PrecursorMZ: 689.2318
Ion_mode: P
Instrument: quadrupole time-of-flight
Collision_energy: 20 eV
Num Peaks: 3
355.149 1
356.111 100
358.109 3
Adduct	[2M+Na]+
Formula	C15H21F2NO3S
